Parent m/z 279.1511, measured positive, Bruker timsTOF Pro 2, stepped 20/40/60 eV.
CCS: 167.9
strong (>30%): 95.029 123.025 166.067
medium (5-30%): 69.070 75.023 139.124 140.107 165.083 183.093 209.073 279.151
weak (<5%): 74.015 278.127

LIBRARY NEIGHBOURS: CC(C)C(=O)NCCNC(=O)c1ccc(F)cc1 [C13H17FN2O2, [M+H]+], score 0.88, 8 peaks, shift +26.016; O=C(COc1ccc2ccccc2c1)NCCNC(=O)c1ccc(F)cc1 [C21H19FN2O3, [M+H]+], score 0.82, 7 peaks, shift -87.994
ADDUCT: [M+H]+
NEUTRAL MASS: 278.1431
FORMULA: C15H19FN2O2
SMILES: O=C(NCCNC(=O)c1ccc(F)cc1)C(C)(C)C=C
